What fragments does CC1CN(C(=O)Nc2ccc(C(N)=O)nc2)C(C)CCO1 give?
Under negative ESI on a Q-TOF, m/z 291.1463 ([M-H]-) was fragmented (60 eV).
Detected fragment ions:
{91.029, 5}
{93.045, 100}
{96.081, 4}
{98.096, 13}
{118.040, 3}
{119.025, 21}
{136.052, 83}
Collision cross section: 172.6
